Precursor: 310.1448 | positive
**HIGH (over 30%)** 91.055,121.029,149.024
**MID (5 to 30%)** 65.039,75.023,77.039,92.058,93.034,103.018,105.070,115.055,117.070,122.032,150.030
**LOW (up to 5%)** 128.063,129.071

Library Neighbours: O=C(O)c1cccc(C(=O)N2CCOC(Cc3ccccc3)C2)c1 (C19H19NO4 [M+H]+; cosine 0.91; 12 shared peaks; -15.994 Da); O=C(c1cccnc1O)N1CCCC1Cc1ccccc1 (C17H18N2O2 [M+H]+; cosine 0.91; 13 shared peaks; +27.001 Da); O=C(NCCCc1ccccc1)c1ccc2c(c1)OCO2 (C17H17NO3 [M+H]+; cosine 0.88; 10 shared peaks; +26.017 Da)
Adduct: [M+H]+
Formula: C19H19NO3
Precursor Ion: C19H20NO3+
Diagnostic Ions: 91.055 = benzyl/tropylium; 77.039 = phenyl
Groups: carboxylic acid; amide; benzene ring; piperidine
Smiles: O=C(O)c1ccc(C(=O)N2CCCC(c3ccccc3)C2)cc1
Instrument: Bruker timsTOF Pro 2
Collision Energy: 60 eV
